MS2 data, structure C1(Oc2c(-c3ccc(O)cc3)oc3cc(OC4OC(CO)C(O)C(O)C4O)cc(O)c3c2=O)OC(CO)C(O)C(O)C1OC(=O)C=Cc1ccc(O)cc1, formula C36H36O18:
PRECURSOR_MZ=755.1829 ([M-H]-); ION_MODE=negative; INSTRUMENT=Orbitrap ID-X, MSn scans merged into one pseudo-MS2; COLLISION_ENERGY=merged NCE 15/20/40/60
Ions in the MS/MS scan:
(107.0136 | 8); (117.0344 | 7); (119.0500 | 5); (145.0292 | 27); (151.0034 | 23); (185.0602 | 4); (213.0550 | 5); (227.0340 | 5); (229.0497 | 14); (255.0286 | 8); (257.0444 | 16); (284.0311 | 11); (285.0389 | 100); (307.0806 | 14); (447.0917 | 4); (593.1289 | 10).
